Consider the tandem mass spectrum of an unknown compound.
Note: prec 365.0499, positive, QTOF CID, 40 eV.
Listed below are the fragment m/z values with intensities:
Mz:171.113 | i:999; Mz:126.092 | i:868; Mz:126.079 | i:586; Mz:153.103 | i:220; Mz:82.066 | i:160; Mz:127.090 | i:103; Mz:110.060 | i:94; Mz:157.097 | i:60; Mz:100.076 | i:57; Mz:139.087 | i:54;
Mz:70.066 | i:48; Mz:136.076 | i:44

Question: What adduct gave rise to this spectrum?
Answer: [M+H]+
Question: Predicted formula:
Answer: C14H18Cl2N2O3S
Question: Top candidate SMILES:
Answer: NC(=O)C1(O)CCCN(CC[S+]([O-])c2cc(Cl)ccc2Cl)C1
